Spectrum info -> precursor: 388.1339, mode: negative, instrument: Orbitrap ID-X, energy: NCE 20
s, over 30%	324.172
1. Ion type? [M-H]-
2. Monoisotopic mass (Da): 389.1409
3. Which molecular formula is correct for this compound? C19H23N3O4S
4. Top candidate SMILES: N(C(=O)CCc1ccc(OC)cc1)c1cc2c(cc1C)N(C)S(=O)(=O)N2C
